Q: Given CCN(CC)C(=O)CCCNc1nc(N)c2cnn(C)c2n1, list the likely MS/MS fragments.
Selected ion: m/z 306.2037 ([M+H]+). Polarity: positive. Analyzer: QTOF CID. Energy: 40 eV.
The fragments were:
mz 72.045; rel_int 56 | mz 86.061; rel_int 28 | mz 100.077; rel_int 228 | mz 114.092; rel_int 22 | mz 142.124; rel_int 1000 | mz 148.063; rel_int 21 | mz 165.089; rel_int 74 | mz 173.080; rel_int 31 | mz 177.090; rel_int 46 | mz 188.094; rel_int 44 | mz 215.105; rel_int 58 | mz 233.115; rel_int 275
